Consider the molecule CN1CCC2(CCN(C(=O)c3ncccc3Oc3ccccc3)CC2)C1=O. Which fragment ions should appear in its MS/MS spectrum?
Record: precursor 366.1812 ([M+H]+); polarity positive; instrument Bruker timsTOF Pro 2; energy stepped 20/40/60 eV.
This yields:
+ below 5%	167.118 [C9H15N2O+] 169.134 [C9H17N2O+] 171.057 [C10H7N2O+]
++ 5-30%	115.055 142.066 [C10H8N+] 170.060 [C11H8NO+]
+++ above 30% of base peak	198.056 [C12H8NO2+] 366.182 [C21H24N3O3+]
